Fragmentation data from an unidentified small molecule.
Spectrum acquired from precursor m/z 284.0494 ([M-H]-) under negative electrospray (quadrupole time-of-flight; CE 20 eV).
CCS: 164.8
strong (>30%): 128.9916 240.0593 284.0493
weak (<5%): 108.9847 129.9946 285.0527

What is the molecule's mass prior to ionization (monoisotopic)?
285.0568
Main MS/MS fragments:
240.0593 C12H12ClFNO-; 128.9916 C6H3ClF-; 108.9847 C6H2Cl-
Give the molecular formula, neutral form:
C13H13ClFNO3
RDBE:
7
Which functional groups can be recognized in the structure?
carboxylic acid; amide; benzene ring; pyrrolidine; aryl fluoride; aryl chloride
What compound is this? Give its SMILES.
CC1(C(=O)O)CCN(C(=O)c2ccc(Cl)cc2F)C1
